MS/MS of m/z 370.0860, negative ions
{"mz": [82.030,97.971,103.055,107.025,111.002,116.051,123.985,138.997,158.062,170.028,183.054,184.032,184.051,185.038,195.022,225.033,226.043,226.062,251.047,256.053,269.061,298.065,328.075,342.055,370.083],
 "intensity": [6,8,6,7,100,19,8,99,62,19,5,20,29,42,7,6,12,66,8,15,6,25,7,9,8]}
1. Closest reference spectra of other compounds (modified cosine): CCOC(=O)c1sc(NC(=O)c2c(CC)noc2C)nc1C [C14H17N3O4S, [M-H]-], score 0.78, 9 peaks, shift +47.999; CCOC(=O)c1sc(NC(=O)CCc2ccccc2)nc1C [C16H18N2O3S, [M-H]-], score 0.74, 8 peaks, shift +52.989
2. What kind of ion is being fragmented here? [M-H]-
3. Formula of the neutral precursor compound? C18H17N3O4S
4. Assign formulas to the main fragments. 298.065 C15H12N3O2S-, 185.038 C7H9N2O2S-, 158.062 C10H8NO-, 138.997 C5H3N2OS-, 111.002 C4H3N2S-
5. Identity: ethyl 4-methyl-2-(5-methyl-3-phenyl-1,2-oxazole-4-amido)-1,3-thiazole-5-carboxylate
6. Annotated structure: CCOC(=O)c1sc(NC(=O)c2c(-c3ccccc3)noc2C)nc1C
7. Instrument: Bruker timsTOF Pro 2
8. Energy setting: 40 eV
9. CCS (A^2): 193.4
